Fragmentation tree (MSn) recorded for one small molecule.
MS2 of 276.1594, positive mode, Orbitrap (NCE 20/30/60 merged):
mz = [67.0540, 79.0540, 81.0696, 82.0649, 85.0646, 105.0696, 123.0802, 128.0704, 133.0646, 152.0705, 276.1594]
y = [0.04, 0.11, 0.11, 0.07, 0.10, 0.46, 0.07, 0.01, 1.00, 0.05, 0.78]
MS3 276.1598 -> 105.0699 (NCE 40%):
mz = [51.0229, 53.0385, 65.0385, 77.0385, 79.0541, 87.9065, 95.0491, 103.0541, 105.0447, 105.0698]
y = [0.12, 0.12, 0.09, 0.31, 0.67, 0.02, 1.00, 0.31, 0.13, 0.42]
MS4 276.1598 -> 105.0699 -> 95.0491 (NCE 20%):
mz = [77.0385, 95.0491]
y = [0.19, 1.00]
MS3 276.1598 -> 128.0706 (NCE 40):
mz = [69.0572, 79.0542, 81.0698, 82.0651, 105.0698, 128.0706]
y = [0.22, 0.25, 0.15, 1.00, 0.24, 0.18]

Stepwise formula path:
C16H22NO3+ -(C8H13NO3)-> C8H9+
C16H22NO3+ -(C10H12O)-> C6H10NO2+
Question: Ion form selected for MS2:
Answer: [M+H]+
Question: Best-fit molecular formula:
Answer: C16H21NO3
Question: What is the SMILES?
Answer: Cc1cccc(C(=O)N2CCC(CC(=O)O)CC2)c1C
